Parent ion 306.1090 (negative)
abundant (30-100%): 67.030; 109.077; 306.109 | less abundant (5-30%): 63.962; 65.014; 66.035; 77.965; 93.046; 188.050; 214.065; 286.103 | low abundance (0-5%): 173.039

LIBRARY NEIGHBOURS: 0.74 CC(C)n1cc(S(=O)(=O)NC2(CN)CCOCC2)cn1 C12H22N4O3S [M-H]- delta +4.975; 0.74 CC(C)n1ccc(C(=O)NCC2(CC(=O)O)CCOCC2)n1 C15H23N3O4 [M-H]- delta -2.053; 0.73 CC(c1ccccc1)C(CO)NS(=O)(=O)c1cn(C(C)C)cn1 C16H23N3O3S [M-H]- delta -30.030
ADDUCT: [M-H]-
FORMULA: C12H19F2N3O2S
SMILES: CC(C)n1cc(S(=O)(=O)NC2CCC(F)(F)CC2)cn1
INSTRUMENT: Orbitrap ID-X, MSn scans merged into one pseudo-MS2
COLLISION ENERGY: stepped or merged NCE 20/40/45/60
